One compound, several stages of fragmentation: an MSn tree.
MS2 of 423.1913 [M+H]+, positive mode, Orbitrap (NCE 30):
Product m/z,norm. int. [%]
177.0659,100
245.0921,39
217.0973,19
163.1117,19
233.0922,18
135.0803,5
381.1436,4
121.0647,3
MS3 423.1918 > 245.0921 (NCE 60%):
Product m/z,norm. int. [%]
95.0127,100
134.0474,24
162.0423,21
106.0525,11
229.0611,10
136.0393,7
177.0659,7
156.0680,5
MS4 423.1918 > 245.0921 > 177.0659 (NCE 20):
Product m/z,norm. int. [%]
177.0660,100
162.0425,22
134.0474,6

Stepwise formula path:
C24H27N2O5+ -(C11H14O2)-> C13H13N2O3+ -(C4H4O)-> C9H9N2O2+
- Formula: C24H26N2O5
- Structure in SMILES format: COc1ccc(NC(=O)c2ccco2)cc1NC(=O)COc1cc(C)ccc1C(C)C
